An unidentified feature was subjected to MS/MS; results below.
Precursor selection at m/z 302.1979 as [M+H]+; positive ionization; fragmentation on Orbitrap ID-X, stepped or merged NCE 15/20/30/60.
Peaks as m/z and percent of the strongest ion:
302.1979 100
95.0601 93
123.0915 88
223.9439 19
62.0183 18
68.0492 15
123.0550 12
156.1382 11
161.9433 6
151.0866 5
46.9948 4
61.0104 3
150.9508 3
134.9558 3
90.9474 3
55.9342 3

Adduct [M+H]+ -> M = 302.1979 - 1.0073 = 301.1906 Da
Accurate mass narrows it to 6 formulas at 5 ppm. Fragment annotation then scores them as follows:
C16H23N5O +1.2 ppm, 78%
C13H24FN5O2 -2.6 ppm, 78%
C14H28N3O2P -4.3 ppm, 78%
Result: C16H23N5O (+1.2 ppm, RDBE 8). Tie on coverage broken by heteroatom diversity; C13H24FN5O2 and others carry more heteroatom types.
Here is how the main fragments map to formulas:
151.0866 C8H11N2O+, loss of C8H13N3
123.0915 C7H11N2+, loss of C9H13N3O
123.0550 C6H7N2O+, loss of C10H17N3
95.0601 C5H7N2+, loss of C11H17N3O
68.0492 C4H6N+, loss of C12H18N4O
Rough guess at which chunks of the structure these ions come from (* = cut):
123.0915 *CCc1cnn(CC)c1
123.0550 *c1ncnc(OCC)c1*
95.0601 *c1cnn(CC)c1
In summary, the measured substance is CCOc1ncnc2c1CN(CCc1cnn(CC)c1)CC2, of composition C16H23N5O.
